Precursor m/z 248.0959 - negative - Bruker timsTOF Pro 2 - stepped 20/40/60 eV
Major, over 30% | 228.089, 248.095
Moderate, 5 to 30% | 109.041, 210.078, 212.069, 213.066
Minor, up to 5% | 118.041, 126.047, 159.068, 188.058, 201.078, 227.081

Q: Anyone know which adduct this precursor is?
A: [M-H]-
Q: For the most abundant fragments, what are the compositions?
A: 228.089 C11H10N5O-; 213.066 C10H7N5O-; 212.069 C11H8N4O-; 210.078 C11H8N5-; 201.078 C10H9N4O-; 109.041 C5H5N2O-
Q: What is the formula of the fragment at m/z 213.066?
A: C10H7N5O-
Q: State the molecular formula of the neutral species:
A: C11H12FN5O
Q: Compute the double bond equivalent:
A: 8
Q: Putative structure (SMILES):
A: Cc1cc(=O)[nH]c(CNc2ncnc(C)c2F)n1
